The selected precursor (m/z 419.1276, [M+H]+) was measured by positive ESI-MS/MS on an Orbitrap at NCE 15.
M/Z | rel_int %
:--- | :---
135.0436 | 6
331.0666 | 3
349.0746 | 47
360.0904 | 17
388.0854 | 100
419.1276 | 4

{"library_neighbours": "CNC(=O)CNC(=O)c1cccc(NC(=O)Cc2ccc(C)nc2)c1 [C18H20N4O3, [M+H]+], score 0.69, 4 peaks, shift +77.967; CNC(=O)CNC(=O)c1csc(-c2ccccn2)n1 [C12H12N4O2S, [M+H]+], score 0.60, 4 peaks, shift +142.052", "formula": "C20H20ClFN4O3", "fragments": "388.0854 C19H16ClFN3O3+, 360.0904 C18H16ClFN3O2+", "neutral_losses": "CH5N (methylamine) to 388.0854", "smiles": "CNC(=O)CNC(=O)c1cccc(NC2CCN(c3ccc(Cl)c(F)c3)C2=O)c1"}
